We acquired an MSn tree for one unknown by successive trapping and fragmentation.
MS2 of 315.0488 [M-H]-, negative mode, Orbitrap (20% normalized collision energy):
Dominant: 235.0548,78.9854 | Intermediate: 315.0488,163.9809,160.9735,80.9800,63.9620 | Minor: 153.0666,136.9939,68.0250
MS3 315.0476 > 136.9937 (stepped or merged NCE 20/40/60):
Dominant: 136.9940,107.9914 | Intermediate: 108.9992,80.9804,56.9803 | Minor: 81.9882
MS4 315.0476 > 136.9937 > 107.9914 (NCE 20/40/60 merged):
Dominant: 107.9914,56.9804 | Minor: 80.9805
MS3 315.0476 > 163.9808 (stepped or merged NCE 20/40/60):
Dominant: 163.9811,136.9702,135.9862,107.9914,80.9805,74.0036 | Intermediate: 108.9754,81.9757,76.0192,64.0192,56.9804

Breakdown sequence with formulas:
C12H15N2O4S2- -(C6H12NO3S)-> C6H3NOS- -(CHO)-> C5H2NS-
C12H15N2O4S2- -(C5H13NO2S)-> C7H2NO2S-
What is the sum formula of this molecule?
C12H16N2O4S2
What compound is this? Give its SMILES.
CS(=O)(=O)c1cc(C(=O)NCC(=O)N2CCCC2)cs1
